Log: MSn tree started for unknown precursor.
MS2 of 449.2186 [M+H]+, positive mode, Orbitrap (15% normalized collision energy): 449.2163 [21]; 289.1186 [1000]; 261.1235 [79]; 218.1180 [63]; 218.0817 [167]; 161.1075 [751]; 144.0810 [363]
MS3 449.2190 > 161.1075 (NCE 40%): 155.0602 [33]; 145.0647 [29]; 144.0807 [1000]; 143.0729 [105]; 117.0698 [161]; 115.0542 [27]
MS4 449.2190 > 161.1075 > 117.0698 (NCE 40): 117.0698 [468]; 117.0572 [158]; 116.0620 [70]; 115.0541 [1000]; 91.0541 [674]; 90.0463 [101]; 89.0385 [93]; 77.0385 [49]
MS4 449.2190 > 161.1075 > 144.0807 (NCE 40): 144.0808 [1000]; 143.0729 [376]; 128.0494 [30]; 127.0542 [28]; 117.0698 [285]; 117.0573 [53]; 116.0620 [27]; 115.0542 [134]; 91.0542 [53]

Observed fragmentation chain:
C25H29N4O4+ -(C15H16N2O4)-> C10H13N2+ -(CH4N2)-> C9H9+
C25H29N4O4+ -(C15H16N2O4)-> C10H13N2+ -(H3N)-> C10H10N+
Write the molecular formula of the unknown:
C25H28N4O4
Likely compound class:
Organic acids and derivatives / Carboxylic acids and derivatives
Proposed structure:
COc1ccc(OC)c2c1cc(C(=O)NC(C)C(=O)NCCc1c[nH]c3ccccc13)n2C
